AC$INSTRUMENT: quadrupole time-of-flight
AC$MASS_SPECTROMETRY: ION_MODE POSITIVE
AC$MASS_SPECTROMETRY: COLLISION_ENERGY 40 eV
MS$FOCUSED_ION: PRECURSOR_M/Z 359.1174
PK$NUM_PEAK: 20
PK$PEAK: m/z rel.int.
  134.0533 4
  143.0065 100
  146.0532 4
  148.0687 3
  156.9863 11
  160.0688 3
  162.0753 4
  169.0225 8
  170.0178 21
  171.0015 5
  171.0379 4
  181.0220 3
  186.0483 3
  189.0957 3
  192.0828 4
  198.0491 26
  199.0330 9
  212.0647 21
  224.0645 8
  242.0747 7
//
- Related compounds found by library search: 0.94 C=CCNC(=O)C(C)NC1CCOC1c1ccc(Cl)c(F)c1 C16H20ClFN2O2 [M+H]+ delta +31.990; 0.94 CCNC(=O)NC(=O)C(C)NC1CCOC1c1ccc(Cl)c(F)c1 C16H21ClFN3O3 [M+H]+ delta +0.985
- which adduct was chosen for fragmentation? [M+H]+
- Which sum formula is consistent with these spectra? C16H20ClFN2O4
- Best-matching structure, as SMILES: COC(=O)CNC(=O)C(C)NC1CCOC1c1ccc(Cl)c(F)c1
- What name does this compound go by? rac-methyl 2-(2-{[(2R,3S)-2-(4-chloro-3-fluorophenyl)oxolan-3-yl]amino}propanamido)acetate
